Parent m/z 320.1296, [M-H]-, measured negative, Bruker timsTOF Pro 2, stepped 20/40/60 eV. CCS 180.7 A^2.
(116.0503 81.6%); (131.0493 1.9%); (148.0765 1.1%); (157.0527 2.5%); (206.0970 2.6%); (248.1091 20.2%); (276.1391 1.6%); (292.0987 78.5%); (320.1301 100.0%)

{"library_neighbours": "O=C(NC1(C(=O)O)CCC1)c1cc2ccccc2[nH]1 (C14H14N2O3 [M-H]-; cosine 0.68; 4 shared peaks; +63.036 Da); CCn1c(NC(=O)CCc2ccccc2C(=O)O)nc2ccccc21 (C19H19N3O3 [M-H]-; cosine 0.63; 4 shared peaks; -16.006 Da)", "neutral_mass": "321.1365", "formula": "C20H19NO3", "fragments": "292.0987 C18H14NO3-; 248.1091 C17H14NO-; 116.0503 C8H6N-", "smiles": "O=C(O)c1ccc(CCC(=O)N2C3CCC2c2ccccc23)cc1"}
